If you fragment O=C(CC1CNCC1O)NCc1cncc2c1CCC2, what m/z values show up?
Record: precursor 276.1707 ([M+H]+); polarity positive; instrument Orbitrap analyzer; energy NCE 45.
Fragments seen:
164.107 = 5, 149.107 = 6 "C9H13N2+", 146.096 = 4, 132.080 = 100 "C9H10N+", 128.070 = 6 "C6H10NO2+", 110.060 = 20 "C6H8NO+", 82.065 = 11 "C5H8N+", 68.049 = 27 "C4H6N+"
